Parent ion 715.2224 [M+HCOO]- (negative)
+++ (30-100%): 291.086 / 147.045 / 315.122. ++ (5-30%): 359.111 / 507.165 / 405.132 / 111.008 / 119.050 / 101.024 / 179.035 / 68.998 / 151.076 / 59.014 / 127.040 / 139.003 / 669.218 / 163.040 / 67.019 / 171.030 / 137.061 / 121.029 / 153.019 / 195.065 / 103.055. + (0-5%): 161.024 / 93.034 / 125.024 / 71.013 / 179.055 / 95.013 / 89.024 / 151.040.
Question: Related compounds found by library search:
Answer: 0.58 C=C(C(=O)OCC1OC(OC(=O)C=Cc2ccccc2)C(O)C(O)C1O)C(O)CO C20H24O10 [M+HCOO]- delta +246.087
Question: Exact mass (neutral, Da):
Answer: 670.2262
Question: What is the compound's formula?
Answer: C34H38O14
Question: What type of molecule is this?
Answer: Prenol lipids / Terpene glycosides
Question: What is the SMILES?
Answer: COC(=O)C1=COC(OC2OC(CO)C(O)C(O)C2O)C(=CCOC(=O)C=Cc2ccccc2)C1CC(=O)OCCc1ccc(O)cc1
Question: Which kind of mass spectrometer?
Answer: Orbitrap ID-X
Question: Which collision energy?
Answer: stepped or merged NCE 15/20/60
